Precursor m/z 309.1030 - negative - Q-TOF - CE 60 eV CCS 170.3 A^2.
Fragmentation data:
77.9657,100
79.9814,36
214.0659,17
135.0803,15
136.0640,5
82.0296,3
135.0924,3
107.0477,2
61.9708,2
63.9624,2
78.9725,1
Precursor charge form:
[M-H]-
Write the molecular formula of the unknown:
C13H18N4O3S
Anyone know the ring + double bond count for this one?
7
Which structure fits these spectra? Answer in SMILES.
Cc1oncc1CNS(=O)(=O)c1c2c(nn1C)CCCC2
Substance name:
2-methyl-N-[(5-methyl-1,2-oxazol-4-yl)methyl]-4,5,6,7-tetrahydro-2H-indazole-3-sulfonamide
